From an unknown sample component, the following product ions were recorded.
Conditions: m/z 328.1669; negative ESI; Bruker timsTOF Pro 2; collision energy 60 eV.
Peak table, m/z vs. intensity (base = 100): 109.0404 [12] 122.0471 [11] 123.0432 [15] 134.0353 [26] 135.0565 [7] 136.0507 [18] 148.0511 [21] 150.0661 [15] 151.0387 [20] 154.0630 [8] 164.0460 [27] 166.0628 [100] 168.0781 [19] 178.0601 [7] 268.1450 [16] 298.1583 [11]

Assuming [M-H]-, subtracting the adduct gives 328.1669 + 1.0073 = 329.1742 Da for the neutral.
Accurate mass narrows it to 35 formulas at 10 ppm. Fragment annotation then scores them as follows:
C18H23N3O3 +0.7 ppm, 100%
C11H23N9OS -1.4 ppm, 100%
C15H24FN3O4 -2.8 ppm, 100%
C13H24ClN7O +3.3 ppm, 97%
C15H27N3O3S -9.5 ppm, 100%
Result: C18H23N3O3 (+0.7 ppm, RDBE 9). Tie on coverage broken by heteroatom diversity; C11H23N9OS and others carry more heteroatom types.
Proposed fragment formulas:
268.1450 C16H18N3O-, loss of C2H4O2
168.0781 C7H10N3O2-, loss of C11H12O
166.0628 C7H8N3O2-, loss of C11H14O
164.0460 C7H6N3O2-, loss of C11H16O
150.0661 C7H8N3O-, loss of C11H14O2
148.0511 C7H6N3O-, loss of C11H16O2
136.0507 C6H6N3O-, loss of C12H16O2
134.0353 C6H4N3O-, loss of C12H18O2
109.0404 C5H5N2O-, loss of C13H17NO2
Fragment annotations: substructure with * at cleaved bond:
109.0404 *Cc1nc(*)cc(O)n1
Taken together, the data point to 6-[4-(hydroxymethyl)-4-phenylpiperidin-1-yl]-2-(methoxymethyl)pyrimidin-4-ol (C18H23N3O3; COCc1nc(O)cc(N2CCC(CO)(c3ccccc3)CC2)n1).
